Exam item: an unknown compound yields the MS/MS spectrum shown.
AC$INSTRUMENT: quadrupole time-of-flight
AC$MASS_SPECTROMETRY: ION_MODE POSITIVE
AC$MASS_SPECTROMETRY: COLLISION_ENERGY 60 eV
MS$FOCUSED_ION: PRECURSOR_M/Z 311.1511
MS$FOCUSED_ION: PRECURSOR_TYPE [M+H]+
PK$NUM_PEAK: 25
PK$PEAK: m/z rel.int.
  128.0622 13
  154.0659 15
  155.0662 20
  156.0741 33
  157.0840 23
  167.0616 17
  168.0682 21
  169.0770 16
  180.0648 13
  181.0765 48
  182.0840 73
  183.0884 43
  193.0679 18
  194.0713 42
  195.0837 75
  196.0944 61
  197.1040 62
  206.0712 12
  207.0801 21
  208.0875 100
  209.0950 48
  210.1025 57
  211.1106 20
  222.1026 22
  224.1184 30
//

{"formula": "C17H18N4O2", "smiles": "C1C(C(N)=O)OCCN1c1c(C#N)cnc2c(C)cc(C)cc12"}
